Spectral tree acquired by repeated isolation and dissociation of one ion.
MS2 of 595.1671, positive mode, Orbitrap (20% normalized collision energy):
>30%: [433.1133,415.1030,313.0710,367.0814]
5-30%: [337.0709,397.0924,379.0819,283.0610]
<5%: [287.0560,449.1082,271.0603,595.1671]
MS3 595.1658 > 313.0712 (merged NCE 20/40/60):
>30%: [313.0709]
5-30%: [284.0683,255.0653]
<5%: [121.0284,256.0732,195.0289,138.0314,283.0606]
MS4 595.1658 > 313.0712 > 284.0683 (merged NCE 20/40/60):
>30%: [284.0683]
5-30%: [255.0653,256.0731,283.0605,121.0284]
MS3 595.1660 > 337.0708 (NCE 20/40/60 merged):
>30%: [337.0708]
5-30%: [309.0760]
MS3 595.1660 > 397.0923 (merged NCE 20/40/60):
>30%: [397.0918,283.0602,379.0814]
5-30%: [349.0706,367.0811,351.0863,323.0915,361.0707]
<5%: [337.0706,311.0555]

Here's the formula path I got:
C27H31O15+ -(C10H18O9)-> C17H13O6+ -(CHO)-> C16H12O5+
C27H31O15+ -(C8H18O9)-> C19H13O6+
C27H31O15+ -(C6H14O7)-> C21H17O8+
Which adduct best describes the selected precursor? [M+H]+
Molecular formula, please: C27H30O15
What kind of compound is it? Flavonoid glycosides
What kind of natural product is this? Shikimates and Phenylpropanoids > Flavonoids
Annotation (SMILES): c1cc(O)ccc1-c1cc(=O)c2c(O)cc(O)c(C3OC(CO)C(O)C(O)C3OC3OC(CO)C(O)C(O)C3O)c2o1
What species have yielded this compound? Cannabis sativa, Trollius ledebouri, Adonis aleppica
